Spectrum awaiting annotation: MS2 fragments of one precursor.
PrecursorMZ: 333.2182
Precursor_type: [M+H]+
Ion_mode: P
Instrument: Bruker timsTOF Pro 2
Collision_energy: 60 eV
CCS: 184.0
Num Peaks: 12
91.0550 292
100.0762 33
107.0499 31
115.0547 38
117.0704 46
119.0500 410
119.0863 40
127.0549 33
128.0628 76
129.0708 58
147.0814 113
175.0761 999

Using [M+H]+, the arithmetic 333.2182 - 1.0073 gives 332.2109 Da for M.
Candidate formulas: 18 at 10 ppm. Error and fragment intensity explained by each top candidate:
C12H28N8OS +0.7 ppm, 64%
C19H28N2O3 +2.8 ppm, 100%
C9H26F2N8O3 +4.0 ppm, 50%
C24H28O -9.3 ppm, 52%
Formula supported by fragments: C19H28N2O3, +2.8 ppm, RDBE 7.
So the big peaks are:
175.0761 C11H11O2+, loss of C8H18N2O
147.0814 C10H11O+, loss of C9H18N2O2
129.0708 C10H9+, loss of C9H20N2O3
128.0628 C10H8+, loss of C9H21N2O3
119.0863 C9H11+, loss of C10H18N2O3
119.0500 C8H7O+, loss of C11H22N2O2
117.0704 C9H9+, loss of C10H20N2O3
115.0547 C9H7+, loss of C10H22N2O3
91.0550 C7H7+, loss of C12H22N2O3; benzyl/tropylium
Note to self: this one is CC(CNC(=O)c1cccc(C2CCOC2)c1)CN1CCOCC1, C19H28N2O3.
Isomers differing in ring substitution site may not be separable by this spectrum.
